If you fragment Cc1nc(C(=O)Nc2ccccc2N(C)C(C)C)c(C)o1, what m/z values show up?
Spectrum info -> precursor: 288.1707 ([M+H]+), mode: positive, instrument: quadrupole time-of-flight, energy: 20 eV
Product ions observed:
124.040 (int. 3.0)(C6H6NO2+) 228.114 (int. 100.0)(C13H14N3O+) 245.116 (int. 2.3)(C13H15N3O2+) 246.125 (int. 14.2)(C13H16N3O2+) 270.161 (int. 5.2)(C16H20N3O+) 288.171 (int. 67.4)(C16H22N3O2+)
